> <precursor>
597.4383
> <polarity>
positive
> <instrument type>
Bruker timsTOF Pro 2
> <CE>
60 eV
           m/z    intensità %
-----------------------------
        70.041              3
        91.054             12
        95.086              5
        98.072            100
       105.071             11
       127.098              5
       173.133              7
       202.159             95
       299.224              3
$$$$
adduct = [2M+H]+
formula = C18H26N4
fragments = 202.159 C14H20N+, 98.072 C4H8N3+, 91.054 C7H7+
smiles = CCn1cnnc1CNC1CCC(C)(c2ccccc2)CC1
